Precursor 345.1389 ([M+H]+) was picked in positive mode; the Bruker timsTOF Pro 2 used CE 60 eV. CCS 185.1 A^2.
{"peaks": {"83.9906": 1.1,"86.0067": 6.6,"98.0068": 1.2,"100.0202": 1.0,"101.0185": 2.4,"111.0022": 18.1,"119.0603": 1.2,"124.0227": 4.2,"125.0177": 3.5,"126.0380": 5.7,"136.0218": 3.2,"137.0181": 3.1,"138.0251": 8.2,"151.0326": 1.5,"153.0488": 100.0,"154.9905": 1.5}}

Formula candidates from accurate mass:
C17H20N4O2S (+2.7 ppm), C13H28O6S2 (-3.2 ppm), C24H21Cl (-4.5 ppm), C14H16N8O3 (-8.5 ppm), C11H25N2O8P (-9.4 ppm); 73 CHNOPSFCl formulas within 10 ppm
Deduce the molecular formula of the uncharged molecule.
C17H20N4O2S
Fragmentation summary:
153.0488 C7H9N2S+; 138.0251 C6H6N2S+; 126.0380 C6H8NS+; 111.0022 C4H3N2S+; 86.0067 C3H4NS+
Best-matching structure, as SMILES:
c12ccc(NC(=O)C3CCCN3c3nccs3)cc1N(C)CCO2
